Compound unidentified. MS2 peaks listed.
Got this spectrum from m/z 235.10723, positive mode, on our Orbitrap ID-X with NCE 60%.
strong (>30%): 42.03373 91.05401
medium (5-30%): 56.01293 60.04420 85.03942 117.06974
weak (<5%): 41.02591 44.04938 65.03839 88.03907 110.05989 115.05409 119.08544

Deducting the [M+H]+ adduct from the precursor gives 235.10723 - 1.0073 = 234.1000 Da.
Formula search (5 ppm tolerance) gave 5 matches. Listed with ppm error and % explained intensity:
C10H16F2N2S -1.2 ppm, 81%
C7H15ClN6O +1.6 ppm, 51%
C12H14N2O3 -2.1 ppm, 100%
C6H15N6O2P +2.3 ppm, 59%
C7H14F4N2O2 +3.5 ppm, 5%
Discriminating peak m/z 60.04420: C12H14N2O3 explains as C2H6NO+; C10H16F2N2S has no candidate.
On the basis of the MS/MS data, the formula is C12H14N2O3 (-2.1 ppm; 7 rings and double bonds).
Peak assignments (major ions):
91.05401 C7H7+, loss of C5H8N2O3; benzyl/tropylium
85.03942 C3H5N2O+, loss of C9H10O2
60.04420 C2H6NO+, loss of C10H9NO2
56.01293 C2H2NO+, loss of C10H13NO2
42.03373 C2H4N+, loss of C10H11NO3
Possible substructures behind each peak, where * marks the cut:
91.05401 *C(*)c1ccccc1
Candidate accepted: O=C(O)CN1CCC(c2ccccc2)NC1=O, C12H14N2O3.
